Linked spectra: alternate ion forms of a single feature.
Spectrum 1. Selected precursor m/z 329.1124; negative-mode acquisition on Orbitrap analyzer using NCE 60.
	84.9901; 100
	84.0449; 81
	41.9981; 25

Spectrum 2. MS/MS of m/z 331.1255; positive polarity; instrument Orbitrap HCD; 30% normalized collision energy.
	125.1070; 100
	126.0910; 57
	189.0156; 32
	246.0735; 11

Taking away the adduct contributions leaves 330.1197 from 329.1124 as [M-H]-, 330.1182 from 331.1255 as [M+H]+.
Formula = C15H17F3N2O3
Fragments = from the [M-H]- precursor, 84.9901 CF3O-, 84.0449 C4H6NO-, 41.9981 CNO-
Smiles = CC(CN1CCCC1=O)NC(=O)c1ccc(OC(F)(F)F)cc1
